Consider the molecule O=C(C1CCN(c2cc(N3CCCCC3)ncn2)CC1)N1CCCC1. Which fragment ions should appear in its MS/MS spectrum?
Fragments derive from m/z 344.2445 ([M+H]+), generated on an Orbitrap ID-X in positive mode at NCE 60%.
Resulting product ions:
72.0806=8
98.0598=3
106.0650=9
124.0753=3
134.0599=10
163.1104=5
166.1227=6
179.1291=6
189.1134=3
191.1291=100
217.1450=16
243.1606=9
244.1683=3
245.1763=38
255.1607=3
273.1715=23
